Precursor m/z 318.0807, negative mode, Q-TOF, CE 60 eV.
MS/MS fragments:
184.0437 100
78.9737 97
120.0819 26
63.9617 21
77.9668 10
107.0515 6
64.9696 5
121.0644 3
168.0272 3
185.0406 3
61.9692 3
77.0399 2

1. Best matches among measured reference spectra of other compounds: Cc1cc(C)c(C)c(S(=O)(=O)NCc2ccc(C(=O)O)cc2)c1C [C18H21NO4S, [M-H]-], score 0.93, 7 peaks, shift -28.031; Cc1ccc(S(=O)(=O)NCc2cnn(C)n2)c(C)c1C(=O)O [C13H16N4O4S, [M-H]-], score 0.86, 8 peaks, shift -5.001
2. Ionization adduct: [M-H]-
3. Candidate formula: C16H17NO4S
4. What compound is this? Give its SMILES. Cc1ccc(C)c(S(=O)(=O)NCc2ccc(C(=O)O)cc2)c1
5. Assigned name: 4-[(2,5-dimethylbenzenesulfonamido)methyl]benzoic acid
